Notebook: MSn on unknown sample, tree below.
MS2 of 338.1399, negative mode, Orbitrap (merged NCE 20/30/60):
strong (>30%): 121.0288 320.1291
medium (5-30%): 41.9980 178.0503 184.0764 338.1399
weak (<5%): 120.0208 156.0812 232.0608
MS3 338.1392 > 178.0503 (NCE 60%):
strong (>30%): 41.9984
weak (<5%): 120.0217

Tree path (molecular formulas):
C20H20NO4- -(C11H12O)-> C9H8NO3-
1. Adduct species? [M-H]-
2. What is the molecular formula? C20H21NO4
3. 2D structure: COC(=O)c1ccc(C(=O)NCC2(O)CCc3ccccc3C2)cc1
